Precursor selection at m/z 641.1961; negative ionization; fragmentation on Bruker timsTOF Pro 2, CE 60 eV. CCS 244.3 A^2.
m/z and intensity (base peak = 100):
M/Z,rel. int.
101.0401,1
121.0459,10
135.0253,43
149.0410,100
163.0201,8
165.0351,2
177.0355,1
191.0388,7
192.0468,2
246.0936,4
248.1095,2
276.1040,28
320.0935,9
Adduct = [2M-H]-
Formula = C16H16FNO5
Smiles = O=C(O)CN(C(=O)c1cc2cc(F)ccc2o1)C1CCOCC1
